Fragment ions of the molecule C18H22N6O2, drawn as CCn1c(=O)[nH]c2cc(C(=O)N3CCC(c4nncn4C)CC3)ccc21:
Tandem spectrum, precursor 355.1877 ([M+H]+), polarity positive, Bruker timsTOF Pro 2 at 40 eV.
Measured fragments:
133.0405, 3
161.0353, 15
161.0717, 10
189.0668, 100
CCS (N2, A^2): 190.6
